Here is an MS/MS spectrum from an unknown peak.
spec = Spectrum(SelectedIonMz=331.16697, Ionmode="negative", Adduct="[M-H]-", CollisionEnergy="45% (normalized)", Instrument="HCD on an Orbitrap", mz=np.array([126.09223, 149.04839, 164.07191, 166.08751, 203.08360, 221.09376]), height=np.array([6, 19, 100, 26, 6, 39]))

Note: [M-H]- assumed; M = 331.16697 + 1.0073 = 332.1742 Da.
The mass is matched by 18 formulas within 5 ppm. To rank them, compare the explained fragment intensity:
C11H24N8O2S -0.1 ppm, 100%
C18H24N2O4 +1.9 ppm, 100%
C13H25ClN6O2 +4.5 ppm, 97%
C15H25FN2O5 -1.5 ppm, 80%
C9H26FN6O4P +1.6 ppm, 33%
Fragment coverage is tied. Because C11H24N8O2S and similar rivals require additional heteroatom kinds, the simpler C18H24N2O4 is chosen (+1.9 ppm; RDBE 8).
Top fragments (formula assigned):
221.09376 C11H13N2O3-, loss of C7H10O
166.08751 C9H12NO2-, loss of C9H11NO2
164.07191 C9H10NO2-, loss of C9H13NO2
149.04839 C8H7NO2-, loss of C10H16NO2
126.09223 C7H12NO-, loss of C11H11NO3
Bond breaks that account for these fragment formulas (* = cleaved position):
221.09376 *NCC(=O)Nc1ccc(C(=O)OC)cc1C
164.07191 *Nc1ccc(C(=O)OC)cc1C
126.09223 *NC(=O)C1CCCCC1
Verdict: COC(=O)c1ccc(NC(=O)CNC(=O)C2CCCCC2)c(C)c1 (formula C18H24N2O4).
